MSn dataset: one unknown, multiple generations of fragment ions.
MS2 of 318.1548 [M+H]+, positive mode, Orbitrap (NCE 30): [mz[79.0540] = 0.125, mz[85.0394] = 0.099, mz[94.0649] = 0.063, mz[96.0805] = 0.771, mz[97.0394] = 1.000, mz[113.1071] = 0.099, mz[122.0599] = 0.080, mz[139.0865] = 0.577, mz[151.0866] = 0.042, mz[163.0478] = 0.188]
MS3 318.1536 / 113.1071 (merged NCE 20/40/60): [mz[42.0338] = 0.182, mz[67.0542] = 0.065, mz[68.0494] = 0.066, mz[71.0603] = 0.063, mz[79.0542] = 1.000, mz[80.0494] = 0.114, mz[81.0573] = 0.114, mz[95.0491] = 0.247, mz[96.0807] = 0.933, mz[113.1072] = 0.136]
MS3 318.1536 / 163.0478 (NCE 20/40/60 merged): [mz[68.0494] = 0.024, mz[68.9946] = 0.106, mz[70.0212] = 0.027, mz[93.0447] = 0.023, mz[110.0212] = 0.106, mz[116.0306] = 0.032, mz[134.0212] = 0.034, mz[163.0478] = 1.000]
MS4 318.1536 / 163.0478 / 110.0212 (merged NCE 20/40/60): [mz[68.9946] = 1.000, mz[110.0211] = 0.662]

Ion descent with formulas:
C13H19F3N5O+, minus C7H6F3N3O gives C6H13N2+
C13H19F3N5O+, minus C7H13N3O gives C6H6F3N2+, minus C3H3N gives C3H3F3N+
{"formula": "C13H18F3N5O", "smiles": "Cn1nc(C(F)(F)F)cc1CNC(=O)N1CC2CCC2(N)C1"}
